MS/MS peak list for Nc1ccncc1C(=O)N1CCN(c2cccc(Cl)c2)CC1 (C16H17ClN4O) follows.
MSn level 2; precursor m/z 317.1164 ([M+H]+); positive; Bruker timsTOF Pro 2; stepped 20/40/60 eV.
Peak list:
78.0340; 472 (C5H4N+)
93.0450; 80 (C5H5N2+)
95.0606; 25 (C5H7N2+)
118.0656; 31 (C8H8N+)
119.0730; 56 (C8H9N+)
121.0400; 785 (C6H5N2O+)
123.0555; 109 (C6H7N2O+)
147.0556; 64 (C8H7N2O+)
154.0424; 88 (C8H9ClN+)
164.0824; 41 (C8H10N3O+)
190.0983; 44 (C10H12N3O+)
197.0844; 96 (C10H14ClN2+)
317.1174; 1000 (C16H18ClN4O+)
